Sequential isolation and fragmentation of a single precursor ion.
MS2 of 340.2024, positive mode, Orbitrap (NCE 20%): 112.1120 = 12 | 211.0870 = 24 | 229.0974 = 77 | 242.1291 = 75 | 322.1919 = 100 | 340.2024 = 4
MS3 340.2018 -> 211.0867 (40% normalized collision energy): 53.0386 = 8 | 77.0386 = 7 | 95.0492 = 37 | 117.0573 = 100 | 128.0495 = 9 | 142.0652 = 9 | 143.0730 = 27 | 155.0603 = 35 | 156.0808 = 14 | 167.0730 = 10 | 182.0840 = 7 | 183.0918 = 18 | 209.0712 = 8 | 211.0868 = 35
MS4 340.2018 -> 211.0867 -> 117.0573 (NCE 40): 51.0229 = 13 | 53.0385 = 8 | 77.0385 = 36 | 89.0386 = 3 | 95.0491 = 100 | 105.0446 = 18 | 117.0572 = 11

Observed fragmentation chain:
C20H26N3O2+ -(C7H15NO)-> C13H11N2O+
{"adduct": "[M+H]+", "formula": "C20H25N3O2", "smiles": "CN(CC1(O)CCCC1)C(=O)c1nn(-c2ccccc2)c2c1CCC2"}
